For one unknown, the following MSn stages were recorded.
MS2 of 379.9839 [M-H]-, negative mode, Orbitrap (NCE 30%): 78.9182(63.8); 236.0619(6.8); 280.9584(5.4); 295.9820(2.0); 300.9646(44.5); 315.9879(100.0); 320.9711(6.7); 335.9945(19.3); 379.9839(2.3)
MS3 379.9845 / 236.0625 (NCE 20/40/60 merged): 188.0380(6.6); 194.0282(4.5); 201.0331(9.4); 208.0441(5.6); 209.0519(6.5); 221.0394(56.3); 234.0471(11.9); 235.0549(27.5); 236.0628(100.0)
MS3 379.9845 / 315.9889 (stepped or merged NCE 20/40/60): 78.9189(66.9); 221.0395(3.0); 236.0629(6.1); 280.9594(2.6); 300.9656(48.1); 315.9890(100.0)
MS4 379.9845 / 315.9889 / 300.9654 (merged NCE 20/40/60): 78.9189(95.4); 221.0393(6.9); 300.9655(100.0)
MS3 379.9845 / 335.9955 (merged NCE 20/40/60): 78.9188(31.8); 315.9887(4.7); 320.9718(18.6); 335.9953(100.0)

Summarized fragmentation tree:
C15H9BrF2N3O2-, minus CH2BrFO2 gives C14H7FN3-
C15H9BrF2N3O2-, minus CHFO2 gives C14H8BrFN3-, minus CH3 gives C13H5BrFN3-
C15H9BrF2N3O2-, minus CO2 gives C14H9BrF2N3-
MolecularFormula: C15H10BrF2N3O2. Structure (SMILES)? Cn1cnc2c(F)c(Nc3ccc(Br)cc3F)c(C(=O)O)cc21.
